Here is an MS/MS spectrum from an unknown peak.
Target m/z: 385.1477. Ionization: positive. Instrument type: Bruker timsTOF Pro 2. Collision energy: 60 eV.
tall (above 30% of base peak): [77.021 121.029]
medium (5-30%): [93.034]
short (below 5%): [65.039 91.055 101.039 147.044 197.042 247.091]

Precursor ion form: [M+H]+. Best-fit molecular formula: C20H18F2N4O2. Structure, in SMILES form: CCc1n[nH]c(-c2ccccc2NC(=O)c2ccc(OC3CC3(F)F)cc2)n1.
